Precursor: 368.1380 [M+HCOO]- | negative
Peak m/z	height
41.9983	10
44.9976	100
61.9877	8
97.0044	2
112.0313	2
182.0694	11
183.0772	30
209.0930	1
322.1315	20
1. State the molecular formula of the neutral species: C14H18FN5O3
2. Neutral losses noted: CH2O2 (formic acid from the adduct) to 322.1315
3. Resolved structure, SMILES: n1cc(F)cnc1N1CCN(C(=O)NC2CCOCC2)CC1=O
4. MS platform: Orbitrap ID-X, MSn scans merged into one pseudo-MS2
5. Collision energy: merged NCE 15/20/40/60
